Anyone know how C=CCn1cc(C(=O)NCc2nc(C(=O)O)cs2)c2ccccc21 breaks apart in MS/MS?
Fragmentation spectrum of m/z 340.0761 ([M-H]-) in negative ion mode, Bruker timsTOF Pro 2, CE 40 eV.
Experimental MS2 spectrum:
peaks = [(71.9910,7),(111.0034,23,"C4H3N2S-"),(112.0110,100,"C4H4N2S-"),(124.0099,23,"C5H4N2S-"),(141.0466,16,"C9H5N2-"),(159.0151,70),(182.0480,53),(197.0705,5),(214.0212,64),(221.0560,18),(223.0883,36),(254.0395,43,"C13H8N3OS-")]
Ion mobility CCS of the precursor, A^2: 180.3
